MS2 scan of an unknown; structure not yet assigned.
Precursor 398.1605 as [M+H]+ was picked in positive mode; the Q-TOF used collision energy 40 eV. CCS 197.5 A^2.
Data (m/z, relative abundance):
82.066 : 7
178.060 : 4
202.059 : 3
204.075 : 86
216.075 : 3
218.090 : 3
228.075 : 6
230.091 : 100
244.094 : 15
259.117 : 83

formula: C18H19F4N5O
smiles: c1(C)cc(C(F)(F)F)nc(N2CCN(CC(=O)Nc3ccc(F)cc3)CC2)n1
